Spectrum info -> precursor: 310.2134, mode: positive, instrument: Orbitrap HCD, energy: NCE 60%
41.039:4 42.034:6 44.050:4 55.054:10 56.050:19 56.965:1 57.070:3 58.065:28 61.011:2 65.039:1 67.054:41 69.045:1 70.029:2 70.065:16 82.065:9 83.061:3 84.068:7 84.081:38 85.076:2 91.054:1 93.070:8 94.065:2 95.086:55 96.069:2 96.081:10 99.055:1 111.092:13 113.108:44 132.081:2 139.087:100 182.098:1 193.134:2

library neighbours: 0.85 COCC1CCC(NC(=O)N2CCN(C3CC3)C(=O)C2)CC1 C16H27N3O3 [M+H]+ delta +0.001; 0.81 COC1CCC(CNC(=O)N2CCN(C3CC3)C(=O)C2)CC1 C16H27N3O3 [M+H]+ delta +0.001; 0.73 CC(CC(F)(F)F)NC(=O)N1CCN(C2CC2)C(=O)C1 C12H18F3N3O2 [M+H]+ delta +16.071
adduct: [M+H]+
neutral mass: 309.2052
formula: C16H27N3O3
fragments: 139.087 C7H11N2O+; 113.108 C6H13N2+; 95.086 C7H11+; 84.081 C5H10N+; 67.054 C5H7+
rdbe: 5
groups: lactam; methoxy; urea; piperazine
smiles: COC1(CNC(=O)N2CCN(C3CC3)C(=O)C2)CCCCC1
